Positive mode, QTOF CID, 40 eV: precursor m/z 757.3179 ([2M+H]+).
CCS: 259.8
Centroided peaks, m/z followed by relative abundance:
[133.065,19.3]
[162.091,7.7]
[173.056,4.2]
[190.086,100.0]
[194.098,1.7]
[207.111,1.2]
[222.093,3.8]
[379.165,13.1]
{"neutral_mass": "378.1555", "formula": "C20H21F3N2O2", "precursor_ion": "C40H43F6N4O4+", "fragments": "190.086 C11H12NO2+, 162.091 C10H12NO+, 133.065 C9H9O+", "smiles": "FC(F)(F)c1cccc(C(C)NC(=O)CNC(=O)c2cc(C)cc(C)c2)c1"}
